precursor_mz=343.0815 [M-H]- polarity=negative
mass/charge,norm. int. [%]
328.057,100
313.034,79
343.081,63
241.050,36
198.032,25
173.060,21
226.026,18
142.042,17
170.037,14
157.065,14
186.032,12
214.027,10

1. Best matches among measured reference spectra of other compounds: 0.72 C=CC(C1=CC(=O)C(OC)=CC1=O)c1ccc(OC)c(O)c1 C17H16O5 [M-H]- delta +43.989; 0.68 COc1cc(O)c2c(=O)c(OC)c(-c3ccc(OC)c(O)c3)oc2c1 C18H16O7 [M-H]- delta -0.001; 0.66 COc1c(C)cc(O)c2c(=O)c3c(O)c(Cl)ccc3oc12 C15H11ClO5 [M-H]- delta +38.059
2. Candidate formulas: C11H13FN6O6 (+2.1 ppm), C18H16O7 (-2.4 ppm), C9H15F3N6O3S (+2.7 ppm), C11H16N6O5S (-4.4 ppm), C13H18FN4O2PS (+4.5 ppm); 52 CHNOPSFCl formulas within 5 ppm
3. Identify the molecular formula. C18H16O7
4. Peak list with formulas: 328.057 C17H12O7-, 313.034 C16H9O7-, 186.032 C11H6O3-
5. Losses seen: CH3 (a methyl radical) to 328.057
6. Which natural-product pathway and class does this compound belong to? Shikimates and Phenylpropanoids / Flavonoids
7. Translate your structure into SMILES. COc1ccc(-c2cc(=O)c3c(O)c(OC)c(O)c(OC)c3o2)cc1
8. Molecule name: Nevadensin
9. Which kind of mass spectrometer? Orbitrap ID-X, MSn scans merged into one pseudo-MS2
10. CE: stepped or merged NCE 20/30/40/60
